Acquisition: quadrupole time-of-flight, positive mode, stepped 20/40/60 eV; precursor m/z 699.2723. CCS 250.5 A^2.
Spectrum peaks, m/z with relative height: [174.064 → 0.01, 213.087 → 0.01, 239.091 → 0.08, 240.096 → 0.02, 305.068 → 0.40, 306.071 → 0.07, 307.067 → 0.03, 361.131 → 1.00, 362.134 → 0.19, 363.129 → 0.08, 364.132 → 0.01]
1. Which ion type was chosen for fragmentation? [2M+Na]+
2. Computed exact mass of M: 338.1413
3. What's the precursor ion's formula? C30H44N8NaO6S2+
4. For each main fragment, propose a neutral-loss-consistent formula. 239.091 C11H12N4NaO+
5. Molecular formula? C15H22N4O3S
6. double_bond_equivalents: 7
7. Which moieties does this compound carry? amide, sulfone, pyrazole
8. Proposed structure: Cn1ncc(C(=O)NCCS(=O)(=O)C(C)(C)C)c1-n1cccc1
